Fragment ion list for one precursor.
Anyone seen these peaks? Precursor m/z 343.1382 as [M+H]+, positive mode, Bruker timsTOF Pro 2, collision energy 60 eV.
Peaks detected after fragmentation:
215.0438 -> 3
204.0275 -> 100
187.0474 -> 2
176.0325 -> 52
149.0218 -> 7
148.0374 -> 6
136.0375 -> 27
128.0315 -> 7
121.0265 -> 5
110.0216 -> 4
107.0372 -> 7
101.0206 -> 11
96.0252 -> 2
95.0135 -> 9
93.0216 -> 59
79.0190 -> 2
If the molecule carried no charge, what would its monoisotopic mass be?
342.1304
Determine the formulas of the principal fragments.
204.0275 C8H5F3NO2+, 176.0325 C7H5F3NO+, 148.0374 C6H5F3N+, 101.0206 C2H4F3O+
Deduce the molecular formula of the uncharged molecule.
C15H17F3N4O2
Molecular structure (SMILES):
CC(C)Cn1cc(NC(=O)c2ccc(OCC(F)(F)F)nc2)cn1
